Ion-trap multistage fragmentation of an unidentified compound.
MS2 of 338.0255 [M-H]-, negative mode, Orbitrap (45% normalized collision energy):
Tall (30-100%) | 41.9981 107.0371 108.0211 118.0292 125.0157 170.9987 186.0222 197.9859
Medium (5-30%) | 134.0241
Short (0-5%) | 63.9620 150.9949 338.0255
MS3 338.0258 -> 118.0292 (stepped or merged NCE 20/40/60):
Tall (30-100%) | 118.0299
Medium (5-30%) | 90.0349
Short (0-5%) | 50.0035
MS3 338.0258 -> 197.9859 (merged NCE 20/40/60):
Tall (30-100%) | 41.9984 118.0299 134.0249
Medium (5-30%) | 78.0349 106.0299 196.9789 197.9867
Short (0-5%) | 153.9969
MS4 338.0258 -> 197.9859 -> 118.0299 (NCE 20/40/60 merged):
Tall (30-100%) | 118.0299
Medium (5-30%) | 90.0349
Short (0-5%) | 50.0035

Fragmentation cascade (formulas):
C15H13ClNO4S- -(C8H9Cl)-> C7H4NO4S-
Molecular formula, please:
C15H14ClNO4S
SMILES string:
COc1ccc(S(=O)(=O)NC(=O)Cc2ccc(Cl)cc2)cc1
